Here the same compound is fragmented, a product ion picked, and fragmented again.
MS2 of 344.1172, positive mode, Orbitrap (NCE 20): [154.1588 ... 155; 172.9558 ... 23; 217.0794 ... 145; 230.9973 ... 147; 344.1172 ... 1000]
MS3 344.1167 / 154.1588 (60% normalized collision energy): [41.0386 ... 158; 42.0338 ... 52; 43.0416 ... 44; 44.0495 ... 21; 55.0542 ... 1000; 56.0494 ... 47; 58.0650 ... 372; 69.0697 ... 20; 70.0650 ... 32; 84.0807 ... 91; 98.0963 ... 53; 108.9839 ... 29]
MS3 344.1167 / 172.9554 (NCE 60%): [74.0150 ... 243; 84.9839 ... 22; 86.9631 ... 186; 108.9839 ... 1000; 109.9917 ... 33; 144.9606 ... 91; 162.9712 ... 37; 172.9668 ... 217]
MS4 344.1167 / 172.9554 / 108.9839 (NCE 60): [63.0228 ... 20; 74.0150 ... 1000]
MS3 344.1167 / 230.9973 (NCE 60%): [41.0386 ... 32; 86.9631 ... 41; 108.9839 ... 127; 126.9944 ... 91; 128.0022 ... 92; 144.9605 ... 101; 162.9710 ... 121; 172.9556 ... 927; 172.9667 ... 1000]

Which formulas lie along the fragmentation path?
C17H24Cl2NO2+, minus C7H4Cl2O2 gives C10H20N+
C17H24Cl2NO2+, minus C10H21NO gives C7H3Cl2O+, minus CHClO gives C6H2Cl+
C17H24Cl2NO2+, minus C7H15N gives C10H9Cl2O2+
- Ionization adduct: [M+H]+
- What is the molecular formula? C17H23Cl2NO2
- Compound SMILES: CC(CN1C(C)CCCC1C)OC(=O)c1ccc(Cl)cc1Cl
